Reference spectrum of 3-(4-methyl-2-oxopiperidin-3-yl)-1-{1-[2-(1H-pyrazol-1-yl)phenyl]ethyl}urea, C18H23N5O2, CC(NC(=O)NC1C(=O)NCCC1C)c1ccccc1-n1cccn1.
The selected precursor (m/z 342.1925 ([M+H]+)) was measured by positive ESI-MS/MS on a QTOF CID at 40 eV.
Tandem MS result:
msms <- data.frame(mass = c(84.0811, 93.0454, 103.0543, 111.0919, 129.1027, 144.0809, 156.0691, 171.0924),
  I = c(68, 3, 4, 10, 53, 5, 8, 100),
  ion = c("C5H10N+", "C5H5N2+", "C8H7+", "C6H11N2+", "C6H13N2O+", NA, "C10H8N2+", "C11H11N2+"))
CCS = 181.3
